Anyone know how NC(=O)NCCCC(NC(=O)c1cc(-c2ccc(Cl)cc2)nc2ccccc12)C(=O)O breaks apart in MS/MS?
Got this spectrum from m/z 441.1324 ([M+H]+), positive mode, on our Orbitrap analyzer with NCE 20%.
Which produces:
441.132, 0.785 | 424.106, 0.815 | 398.126, 0.134 | 266.036, 1.000 | 206.059, 0.163
